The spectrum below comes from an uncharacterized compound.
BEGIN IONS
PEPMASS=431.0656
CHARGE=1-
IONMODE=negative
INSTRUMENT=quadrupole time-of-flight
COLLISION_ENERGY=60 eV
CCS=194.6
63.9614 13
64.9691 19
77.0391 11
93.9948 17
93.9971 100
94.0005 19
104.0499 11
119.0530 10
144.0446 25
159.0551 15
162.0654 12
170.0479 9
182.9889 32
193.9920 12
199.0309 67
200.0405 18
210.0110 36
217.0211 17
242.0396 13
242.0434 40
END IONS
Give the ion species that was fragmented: [M-H]-
Neutral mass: 432.0722
Annotated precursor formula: C18H18ClF2N2O4S-
Peak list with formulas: 93.9971 CH4NO2S-, 64.9691 HO2S-, 63.9614 O2S-
Q: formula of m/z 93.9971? CH4NO2S-
What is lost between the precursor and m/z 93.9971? C17H14ClF2NO2
What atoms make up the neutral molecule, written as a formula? C18H19ClF2N2O4S
Double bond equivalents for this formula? 9
Structural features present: amide; methoxy; sulfonamide; benzene ring; aryl fluoride; aryl chloride
Connectivity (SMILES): CNS(=O)(=O)c1cc(C(=O)N(CCOC)Cc2ccc(F)cc2Cl)ccc1F
Which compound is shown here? N-[(2-chloro-4-fluorophenyl)methyl]-4-fluoro-N-(2-methoxyethyl)-3-(methylsulfamoyl)benzamide
